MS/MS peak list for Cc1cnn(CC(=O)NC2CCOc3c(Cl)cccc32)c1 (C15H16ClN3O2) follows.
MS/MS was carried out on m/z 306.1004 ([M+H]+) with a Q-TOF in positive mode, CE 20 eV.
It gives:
strong (>30%): 167.0265 [C9H8ClO+]
medium (5-30%): 140.0823 [C6H10N3O+] 139.0315 [C8H8Cl+]
weak (<5%): 95.0613 [C5H7N2+]
Collision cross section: 177.3
